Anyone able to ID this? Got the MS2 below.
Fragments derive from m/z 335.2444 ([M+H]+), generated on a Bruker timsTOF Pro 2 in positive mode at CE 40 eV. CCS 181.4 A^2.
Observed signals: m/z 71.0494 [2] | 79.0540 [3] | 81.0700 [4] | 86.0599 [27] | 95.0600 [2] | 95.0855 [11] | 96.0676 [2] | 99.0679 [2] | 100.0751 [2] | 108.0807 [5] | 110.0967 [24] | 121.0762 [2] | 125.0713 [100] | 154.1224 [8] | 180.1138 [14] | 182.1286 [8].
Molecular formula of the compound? C18H30N4O2. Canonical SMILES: CN1CCOC(CNC2CCOC3(CCC3)C2)C1c1ccnn1C.
